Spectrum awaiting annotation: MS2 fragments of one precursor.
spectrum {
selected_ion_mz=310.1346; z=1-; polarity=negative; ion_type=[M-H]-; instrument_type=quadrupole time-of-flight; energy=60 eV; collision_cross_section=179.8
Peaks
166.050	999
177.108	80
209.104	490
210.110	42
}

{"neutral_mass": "311.1416", "precursor_ion": "C13H20N5O2S-", "formula": "C13H21N5O2S", "rdbe": "6", "groups": "lactam, urea, piperazine", "name": "3-oxo-2-(propan-2-yl)-N-[5-(propan-2-yl)-1,3,4-thiadiazol-2-yl]piperazine-1-carboxamide", "smiles": "CC(C)c1nnc(NC(=O)N2CCNC(=O)C2C(C)C)s1"}
